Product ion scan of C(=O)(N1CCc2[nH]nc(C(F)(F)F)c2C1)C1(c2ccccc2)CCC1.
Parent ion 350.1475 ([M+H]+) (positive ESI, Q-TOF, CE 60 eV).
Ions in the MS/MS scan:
mz[77.0391]=21 C6H5+
mz[79.0549]=5
mz[91.0546]=92 C7H7+
mz[103.0546]=100 C8H7+
mz[105.0452]=6 C6H5N2+
mz[105.0703]=34 C8H9+
mz[106.0528]=5 C6H6N2+
mz[115.0545]=51 C9H7+
mz[117.0702]=67 C9H9+
mz[128.0313]=5
mz[129.0699]=11 C10H9+
mz[130.0672]=7
mz[131.0861]=22 C10H11+
mz[155.0420]=15 C7H5F2N2+
mz[170.0527]=5 C7H6F2N3+
mz[190.0587]=12 C7H7F3N3+
Ion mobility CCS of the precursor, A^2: 173.1
